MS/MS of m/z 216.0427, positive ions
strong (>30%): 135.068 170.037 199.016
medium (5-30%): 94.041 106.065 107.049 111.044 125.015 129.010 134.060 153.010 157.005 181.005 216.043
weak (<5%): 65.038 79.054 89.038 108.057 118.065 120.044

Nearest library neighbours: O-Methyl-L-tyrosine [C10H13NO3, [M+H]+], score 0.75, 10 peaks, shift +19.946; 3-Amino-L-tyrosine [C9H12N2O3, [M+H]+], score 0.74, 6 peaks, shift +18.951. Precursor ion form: [M+H]+. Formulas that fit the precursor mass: C10H5F4N (-1.8 ppm), C5H11FNO5P (-2.2 ppm), C9H10ClNO3 (+2.3 ppm); 9 CHNOPSFCl formulas within 5 ppm. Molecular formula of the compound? C9H10ClNO3. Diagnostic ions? 125.015 = chlorobenzyl; 107.049 = hydroxybenzyl. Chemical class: Organic acids and derivatives > Carboxylic acids and derivatives > Amino acids, peptides, and analogues. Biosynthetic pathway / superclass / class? Amino acids and Peptides; Small peptides. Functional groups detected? carboxylic acid; phenol; primary amine; benzene ring; aryl chloride. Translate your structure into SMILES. NC(Cc1ccc(O)c(Cl)c1)C(=O)O. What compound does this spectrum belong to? 3-Chloro-L-tyrosine. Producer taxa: Homo sapiens. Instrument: Orbitrap ID-X. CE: stepped or merged NCE 15/20/60.
